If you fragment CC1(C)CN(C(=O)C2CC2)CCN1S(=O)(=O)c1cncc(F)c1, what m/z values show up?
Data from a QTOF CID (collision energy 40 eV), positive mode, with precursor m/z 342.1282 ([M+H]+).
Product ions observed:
LARGE: 69.034 [C4H5O+]	96.024 [C5H3FN+]	127.036	166.122 [C10H16NO+]	203.029	274.102 [C11H17FN3O2S+]
MEDIUM: 72.081 [C4H10N+]	84.081 [C5H10N+]	98.097 [C6H12N+]	159.987 [C5H3FNO2S+]	276.100
SMALL: 113.108 [C6H13N2+]
